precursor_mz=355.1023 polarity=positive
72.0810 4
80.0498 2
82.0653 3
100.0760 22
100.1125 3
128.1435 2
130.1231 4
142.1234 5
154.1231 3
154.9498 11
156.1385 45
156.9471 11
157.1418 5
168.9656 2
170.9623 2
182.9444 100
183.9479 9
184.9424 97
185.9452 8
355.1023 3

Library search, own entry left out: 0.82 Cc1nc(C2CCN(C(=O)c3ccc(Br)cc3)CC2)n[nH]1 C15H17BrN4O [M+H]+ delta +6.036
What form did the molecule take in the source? [M+H]+
Determine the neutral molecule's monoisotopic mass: 354.0943
Deduce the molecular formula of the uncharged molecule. C16H23BrN2O2
Connectivity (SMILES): CC(C)CN1CCOC(CNC(=O)c2ccc(Br)cc2)C1
Record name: 4-bromo-N-{[4-(2-methylpropyl)morpholin-2-yl]methyl}benzamide
Instrument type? Bruker timsTOF Pro 2
Which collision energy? 40 eV
CCS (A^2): 184.2
